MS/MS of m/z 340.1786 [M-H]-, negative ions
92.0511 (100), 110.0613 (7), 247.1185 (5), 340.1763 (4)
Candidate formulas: C18H23N5O2 (+2.1 ppm), C16H28N3O3P (-2.8 ppm), C11H28FN7S2 (+7.9 ppm), C15H33ClNO3P (-8.2 ppm), C12H28ClN5O4 (+8.5 ppm); 33 CHNOPSFCl formulas within 10 ppm. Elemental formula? C18H23N5O2. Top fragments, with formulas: 247.1185 C12H15N4O2-; 110.0613 C6H8NO-; 92.0511 C6H6N-. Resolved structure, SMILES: CN(C(=O)C1CCCN(C(=O)Nc2ccccc2)C1)c1cnn(C)c1. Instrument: Bruker timsTOF Pro 2. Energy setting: stepped 20/40/60 eV. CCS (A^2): 180.5.
